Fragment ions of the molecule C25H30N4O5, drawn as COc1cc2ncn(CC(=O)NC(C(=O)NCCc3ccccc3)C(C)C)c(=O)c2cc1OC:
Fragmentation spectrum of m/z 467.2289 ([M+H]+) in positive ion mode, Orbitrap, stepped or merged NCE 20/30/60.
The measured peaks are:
strong (>30%): 247.0709 [C12H11N2O4+] 219.0764 [C11H11N2O3+] 189.0660 [C10H9N2O2+]
medium (5-30%): 346.1394 [C17H20N3O5+] 318.1446 [C16H20N3O4+] 207.0766 [C10H11N2O3+] 105.0698 [C8H9+]
weak (<5%): 190.0500 [C10H8NO3+]
